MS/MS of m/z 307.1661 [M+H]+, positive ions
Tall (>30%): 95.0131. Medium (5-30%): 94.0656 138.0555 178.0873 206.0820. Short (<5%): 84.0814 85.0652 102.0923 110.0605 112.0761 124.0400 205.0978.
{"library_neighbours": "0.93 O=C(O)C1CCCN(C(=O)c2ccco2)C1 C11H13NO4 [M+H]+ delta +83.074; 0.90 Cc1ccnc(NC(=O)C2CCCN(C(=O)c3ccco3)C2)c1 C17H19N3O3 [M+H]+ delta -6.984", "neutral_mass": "306.1580", "formula": "C16H22N2O4", "diagnostic_ions": "84.0814 = tetrahydropyridinium (piperidine type)", "smiles": "O=C(NCC1CCCO1)C1CCCN(C(=O)c2ccco2)C1", "instrument": "Bruker timsTOF Pro 2", "collision_energy": "40 eV", "ccs": "172.3"}
